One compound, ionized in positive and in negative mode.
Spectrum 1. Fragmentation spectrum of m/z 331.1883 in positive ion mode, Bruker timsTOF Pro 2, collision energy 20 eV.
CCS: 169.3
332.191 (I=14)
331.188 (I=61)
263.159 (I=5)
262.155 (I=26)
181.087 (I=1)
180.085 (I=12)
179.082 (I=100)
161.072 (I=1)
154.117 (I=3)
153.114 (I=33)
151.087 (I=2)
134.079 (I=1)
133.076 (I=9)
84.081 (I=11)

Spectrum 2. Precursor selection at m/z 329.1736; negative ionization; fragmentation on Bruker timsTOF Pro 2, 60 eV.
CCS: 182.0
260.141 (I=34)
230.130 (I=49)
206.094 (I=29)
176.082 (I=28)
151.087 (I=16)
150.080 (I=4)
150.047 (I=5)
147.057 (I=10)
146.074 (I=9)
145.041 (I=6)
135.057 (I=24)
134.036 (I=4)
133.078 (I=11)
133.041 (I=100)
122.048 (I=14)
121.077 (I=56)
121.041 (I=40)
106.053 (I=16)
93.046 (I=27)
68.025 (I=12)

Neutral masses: 330.1810 from 331.1883 as [M+H]+, 330.1809 from 329.1736 as [M-H]-.
1. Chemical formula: C16H22N6O2
2. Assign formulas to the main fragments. from the [M+H]+ precursor, 262.155 C14H20N3O2+; 179.082 C9H11N2O2+; 153.114 C7H13N4+; 133.076 C8H9N2+; 84.081 C5H10N+
3. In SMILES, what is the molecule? N1(C(=O)c2c[nH]nc2C2CCOCC2)CCCC(n2ccnn2)C1
